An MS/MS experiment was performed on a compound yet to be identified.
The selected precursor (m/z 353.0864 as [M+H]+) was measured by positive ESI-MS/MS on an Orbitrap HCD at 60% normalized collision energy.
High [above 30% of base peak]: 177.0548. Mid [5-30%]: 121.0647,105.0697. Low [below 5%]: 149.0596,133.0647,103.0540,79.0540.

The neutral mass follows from [M+H]+ as 353.0864 - 1.0073 = 352.0791 Da.
Candidate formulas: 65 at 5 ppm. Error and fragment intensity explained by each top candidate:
C14H18F2O6S -0.3 ppm, 100%
C16H16O9 -0.9 ppm, 100%
C13H8N10O3 +3.0 ppm, 100%
Result: C16H16O9 (-0.9 ppm, RDBE 9). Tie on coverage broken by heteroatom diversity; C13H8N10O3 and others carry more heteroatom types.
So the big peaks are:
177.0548 C10H9O3+, loss of an anhydro-hexuronic acid (C6H8O6)
133.0647 C9H9O+, loss of C7H8O8
103.0540 C8H7+, loss of C8H10O9
Observed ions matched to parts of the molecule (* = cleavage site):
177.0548 *Oc1ccc2c(C)cc(=O)oc2c1
Record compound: 4-Methylumbelliferylglucuronide [C16H16O9] Cc1cc(=O)oc2cc(OC3OC(C(=O)O)C(O)C(O)C3O)ccc12
